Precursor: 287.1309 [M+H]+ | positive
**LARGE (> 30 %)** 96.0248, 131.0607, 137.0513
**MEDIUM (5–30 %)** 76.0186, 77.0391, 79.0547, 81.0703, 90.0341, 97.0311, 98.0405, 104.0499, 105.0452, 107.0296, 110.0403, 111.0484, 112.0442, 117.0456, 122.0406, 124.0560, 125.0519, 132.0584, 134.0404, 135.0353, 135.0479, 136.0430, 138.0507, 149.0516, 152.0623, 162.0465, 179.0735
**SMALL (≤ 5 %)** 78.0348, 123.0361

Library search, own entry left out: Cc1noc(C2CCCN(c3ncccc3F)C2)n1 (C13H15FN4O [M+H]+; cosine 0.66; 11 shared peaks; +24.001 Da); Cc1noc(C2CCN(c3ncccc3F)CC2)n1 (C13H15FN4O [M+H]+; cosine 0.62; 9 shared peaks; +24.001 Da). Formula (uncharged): C15H15FN4O. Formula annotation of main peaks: 179.0735 C8H8FN4+; 96.0248 C5H3FN+; 79.0547 C6H7+; 77.0391 C6H5+; 76.0186 C5H2N+. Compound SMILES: O=C(Nc1ccn(-c2ncccc2F)n1)C1CC12CCC2. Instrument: Bruker timsTOF Pro 2. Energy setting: 60 eV. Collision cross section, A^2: 167.3.
